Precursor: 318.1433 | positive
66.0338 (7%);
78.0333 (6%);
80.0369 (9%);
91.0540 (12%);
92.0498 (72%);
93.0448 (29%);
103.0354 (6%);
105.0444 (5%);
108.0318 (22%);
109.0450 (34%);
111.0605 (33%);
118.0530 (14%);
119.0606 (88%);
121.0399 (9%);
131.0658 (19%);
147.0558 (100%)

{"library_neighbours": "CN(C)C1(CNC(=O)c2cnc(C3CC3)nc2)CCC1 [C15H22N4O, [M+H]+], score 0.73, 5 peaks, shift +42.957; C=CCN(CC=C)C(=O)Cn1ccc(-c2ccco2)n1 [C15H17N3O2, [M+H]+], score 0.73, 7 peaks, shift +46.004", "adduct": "[M+H]+", "candidate_formulas": "C9H24N3O7P (+2.6 ppm), C14H18F3N3O2 (+2.9 ppm), C14H24ClN3OS (+10.0 ppm); 39 CHNOPSFCl formulas within 10 ppm", "formula": "C14H18F3N3O2", "fragments": "147.0558 C8H7N2O+, 119.0606 C7H7N2+, 92.0498 C6H6N+", "rdbe": "6", "smiles": "COc1ncc(NC2CCC(C(F)(F)F)CC2)cc1C(N)=O", "instrument": "Bruker timsTOF Pro 2", "collision_energy": "60 eV", "ccs": "175.3"}
